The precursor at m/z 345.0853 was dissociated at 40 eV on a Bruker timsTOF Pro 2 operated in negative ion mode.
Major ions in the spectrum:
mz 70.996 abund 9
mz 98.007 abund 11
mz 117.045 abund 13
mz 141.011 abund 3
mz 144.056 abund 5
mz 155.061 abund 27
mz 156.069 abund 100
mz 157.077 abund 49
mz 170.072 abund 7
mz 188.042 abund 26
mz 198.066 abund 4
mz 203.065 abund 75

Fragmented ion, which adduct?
[M-H]-
Which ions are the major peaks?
203.065 C11H11N2S-, 188.042 C10H8N2S-, 157.077 C10H9N2-, 156.069 C10H8N2-, 155.061 C10H7N2-
What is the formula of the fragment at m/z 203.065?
C11H11N2S-
Identify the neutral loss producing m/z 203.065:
C5H6N2OS
Formula:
C16H18N4OS2
Identify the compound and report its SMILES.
CSCCC(NC(=O)c1scnc1C)c1nc2ccccc2[nH]1
